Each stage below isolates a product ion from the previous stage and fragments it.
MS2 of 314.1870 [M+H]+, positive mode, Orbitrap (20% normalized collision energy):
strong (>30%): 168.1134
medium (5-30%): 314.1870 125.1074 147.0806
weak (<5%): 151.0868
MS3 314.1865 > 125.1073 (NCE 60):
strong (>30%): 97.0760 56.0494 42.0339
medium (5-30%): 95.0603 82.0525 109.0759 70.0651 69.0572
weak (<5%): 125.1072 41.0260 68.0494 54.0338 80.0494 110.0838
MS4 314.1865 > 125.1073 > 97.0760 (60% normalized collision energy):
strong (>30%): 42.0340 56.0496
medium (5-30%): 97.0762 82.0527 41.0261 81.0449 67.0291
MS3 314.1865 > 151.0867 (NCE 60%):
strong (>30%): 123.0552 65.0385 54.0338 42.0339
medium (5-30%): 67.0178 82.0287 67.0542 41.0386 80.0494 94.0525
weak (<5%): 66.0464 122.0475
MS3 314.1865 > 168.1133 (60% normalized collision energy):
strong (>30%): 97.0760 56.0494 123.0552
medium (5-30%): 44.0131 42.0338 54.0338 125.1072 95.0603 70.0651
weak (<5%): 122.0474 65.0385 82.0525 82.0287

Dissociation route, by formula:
C18H24N3O2+ -(C11H11NO2)-> C7H13N2+ -(C2H4)-> C5H9N2+
C18H24N3O2+ -(C10H13NO)-> C8H11N2O+
C18H24N3O2+ -(C10H10O)-> C8H14N3O+
{"formula": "C18H23N3O2", "smiles": "CCn1nc(C)c(C(=O)NC2COc3c2ccc(C)c3C)c1C"}
